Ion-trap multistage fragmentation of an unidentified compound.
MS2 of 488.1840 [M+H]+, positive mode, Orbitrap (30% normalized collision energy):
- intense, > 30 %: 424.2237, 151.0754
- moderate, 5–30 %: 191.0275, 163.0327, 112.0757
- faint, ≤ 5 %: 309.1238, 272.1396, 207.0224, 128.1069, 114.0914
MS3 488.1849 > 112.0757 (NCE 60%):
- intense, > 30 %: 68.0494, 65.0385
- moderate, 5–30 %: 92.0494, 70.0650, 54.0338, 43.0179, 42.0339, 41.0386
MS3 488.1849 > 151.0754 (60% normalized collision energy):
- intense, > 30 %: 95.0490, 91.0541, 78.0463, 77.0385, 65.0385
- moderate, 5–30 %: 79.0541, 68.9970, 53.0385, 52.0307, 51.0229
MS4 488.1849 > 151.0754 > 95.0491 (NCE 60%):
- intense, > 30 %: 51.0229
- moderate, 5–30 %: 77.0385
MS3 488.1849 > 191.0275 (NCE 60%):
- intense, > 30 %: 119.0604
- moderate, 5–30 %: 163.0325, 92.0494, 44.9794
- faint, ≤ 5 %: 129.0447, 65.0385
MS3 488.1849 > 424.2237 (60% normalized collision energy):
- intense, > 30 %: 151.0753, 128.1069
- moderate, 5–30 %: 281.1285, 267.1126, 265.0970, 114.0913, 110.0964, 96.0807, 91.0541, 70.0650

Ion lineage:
C24H30N3O6S+ -(C18H20N2O5S)-> C6H10NO+
C24H30N3O6S+ -(C15H19N3O4S)-> C9H11O2+ -(C3H4O)-> C6H7O+
C24H30N3O6S+ -(C15H23NO5)-> C9H7N2OS+
{"formula": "C24H29N3O6S", "smiles": "COc1cc(CS(=O)(=O)c2nc3ccccc3n2CC(=O)N2CC(C)OC(C)C2)cc(OC)c1"}
